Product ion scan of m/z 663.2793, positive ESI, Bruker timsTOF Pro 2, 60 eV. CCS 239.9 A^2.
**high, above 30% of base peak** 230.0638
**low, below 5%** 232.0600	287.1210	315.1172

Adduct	[2M+H]+
Formula	C17H21N3O2S
Fragments	230.0638 C13H12NOS+
Groups	amide, thiophene
Smiles	CC(C(N)=O)N(C)C(=O)c1c(-n2cccc2)sc2c1CCCC2
